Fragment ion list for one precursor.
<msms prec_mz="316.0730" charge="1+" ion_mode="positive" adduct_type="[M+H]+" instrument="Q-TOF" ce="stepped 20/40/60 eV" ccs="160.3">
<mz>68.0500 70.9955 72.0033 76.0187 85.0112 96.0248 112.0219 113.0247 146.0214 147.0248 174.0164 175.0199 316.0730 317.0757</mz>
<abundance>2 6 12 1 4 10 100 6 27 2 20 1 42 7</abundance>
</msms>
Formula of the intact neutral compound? C13H12F3N3OS
Which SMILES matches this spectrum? Cc1csc(CN(C)C(=O)c2cccnc2C(F)(F)F)n1
Name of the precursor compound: N-methyl-N-[(4-methyl-1,3-thiazol-2-yl)methyl]-2-(trifluoromethyl)pyridine-3-carboxamide
